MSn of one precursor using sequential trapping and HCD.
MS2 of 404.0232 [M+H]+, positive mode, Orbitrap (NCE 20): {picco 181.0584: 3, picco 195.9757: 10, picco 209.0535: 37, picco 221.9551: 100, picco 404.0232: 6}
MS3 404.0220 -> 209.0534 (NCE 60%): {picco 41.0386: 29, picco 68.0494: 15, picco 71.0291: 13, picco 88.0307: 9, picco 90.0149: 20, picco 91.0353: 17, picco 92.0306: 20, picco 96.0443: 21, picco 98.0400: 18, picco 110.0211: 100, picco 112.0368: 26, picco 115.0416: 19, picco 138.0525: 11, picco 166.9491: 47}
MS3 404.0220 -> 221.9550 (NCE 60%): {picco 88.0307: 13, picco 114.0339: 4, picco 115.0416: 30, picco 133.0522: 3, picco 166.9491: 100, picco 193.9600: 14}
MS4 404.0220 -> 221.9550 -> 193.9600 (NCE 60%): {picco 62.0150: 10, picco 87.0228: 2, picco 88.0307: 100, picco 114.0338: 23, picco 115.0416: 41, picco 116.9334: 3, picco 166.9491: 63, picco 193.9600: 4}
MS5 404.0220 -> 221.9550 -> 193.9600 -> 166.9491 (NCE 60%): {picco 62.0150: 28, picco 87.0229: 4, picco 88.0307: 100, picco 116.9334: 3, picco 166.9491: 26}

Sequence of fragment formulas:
C15H14BrF3N3O2+ -(C8H6BrN)-> C7H8F3N2O2+
C15H14BrF3N3O2+ -(C6H9F3N2O)-> C9H5BrNO+ -(CO)-> C8H5BrN+ -(CHN)-> C7H4Br+
1. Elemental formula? C15H13BrF3N3O2
2. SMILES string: O=C(NC1CCN(CC(F)(F)F)C1=O)c1[nH]c2ccccc2c1Br
3. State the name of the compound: 3-bromo-N-[2-oxo-1-(2,2,2-trifluoroethyl)pyrrolidin-3-yl]-1H-indole-2-carboxamide
